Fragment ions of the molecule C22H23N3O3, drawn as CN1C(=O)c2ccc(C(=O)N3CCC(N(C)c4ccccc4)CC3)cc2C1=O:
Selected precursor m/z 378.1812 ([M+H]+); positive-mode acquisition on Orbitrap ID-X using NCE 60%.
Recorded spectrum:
s (30-100%): 103.0181 [C7H3O+]; 188.0352 [C10H6NO3+]
m (5-30%): 93.0575 [C6H7N+]; 108.0811 [C7H10N+]; 160.0400 [C9H6NO2+]; 178.0508
w (0-5%): 120.0812 [C8H10N+]; 121.0289
